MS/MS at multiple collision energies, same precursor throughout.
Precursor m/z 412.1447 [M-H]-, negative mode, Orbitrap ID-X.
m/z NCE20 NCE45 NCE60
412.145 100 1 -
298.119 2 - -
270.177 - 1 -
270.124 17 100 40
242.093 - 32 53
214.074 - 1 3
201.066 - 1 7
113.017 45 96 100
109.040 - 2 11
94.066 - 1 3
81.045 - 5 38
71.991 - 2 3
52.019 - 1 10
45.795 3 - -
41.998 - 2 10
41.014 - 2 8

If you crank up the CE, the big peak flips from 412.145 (C20H22N5O3S-) to 113.017 (C4H5N2S-).
fragments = 270.124 C15H16N3O2-, 242.093 C13H12N3O2-, 113.017 C4H5N2S-, 109.040 C5H5N2O-, 81.045 C4H5N2-
formula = C20H23N5O3S
smiles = Cc1csc(NC(=O)CN2CCC3(CC2)NC(=O)N(Cc2ccccc2)C3=O)n1
